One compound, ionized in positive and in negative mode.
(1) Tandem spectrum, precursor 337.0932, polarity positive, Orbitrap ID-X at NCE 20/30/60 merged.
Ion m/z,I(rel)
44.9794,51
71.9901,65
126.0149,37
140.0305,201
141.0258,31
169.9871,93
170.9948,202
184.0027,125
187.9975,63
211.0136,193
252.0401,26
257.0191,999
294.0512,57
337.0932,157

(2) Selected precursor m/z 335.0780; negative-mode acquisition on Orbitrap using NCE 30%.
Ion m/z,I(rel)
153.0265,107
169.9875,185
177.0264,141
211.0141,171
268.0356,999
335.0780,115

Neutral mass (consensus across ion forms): 336.0859 from 337.0932 as [M+H]+; 336.0853 from 335.0780 as [M-H]-
Formula: C15H14F2N4OS
Fragments: from the [M+H]+ precursor, 294.0512 C13H10F2N3OS+, 211.0136 C9H5F2N2S+, 126.0149 C6H2F2N+
Smiles: CN(CC(C)C#N)C(=O)c1csc(Nc2cc(F)cc(F)c2)n1
